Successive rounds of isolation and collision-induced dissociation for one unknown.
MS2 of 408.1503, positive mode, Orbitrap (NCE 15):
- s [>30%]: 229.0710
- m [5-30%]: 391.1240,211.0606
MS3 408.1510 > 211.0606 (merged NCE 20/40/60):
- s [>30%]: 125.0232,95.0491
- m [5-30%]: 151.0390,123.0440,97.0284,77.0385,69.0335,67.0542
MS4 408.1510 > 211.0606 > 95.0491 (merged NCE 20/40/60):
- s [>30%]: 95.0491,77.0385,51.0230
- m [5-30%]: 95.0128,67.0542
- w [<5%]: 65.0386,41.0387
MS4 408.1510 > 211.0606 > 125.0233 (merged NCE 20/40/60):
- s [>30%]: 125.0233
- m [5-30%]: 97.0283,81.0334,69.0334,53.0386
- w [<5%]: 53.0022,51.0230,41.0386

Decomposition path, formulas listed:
C16H26NO11+ -(C6H15NO6)-> C10H11O5+ -(C4H4O4)-> C6H7O+
C16H26NO11+ -(C6H15NO6)-> C10H11O5+ -(C4H6O2)-> C6H5O3+
Ion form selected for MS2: [M+NH4]+. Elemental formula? C16H22O11. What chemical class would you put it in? Organic oxygen compounds / Organooxygen compounds. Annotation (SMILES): CC1OC(=O)CC2C(C(=O)O)=COC(OC3OC(CO)C(O)C(O)C3O)C12. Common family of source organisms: Oleaceae.
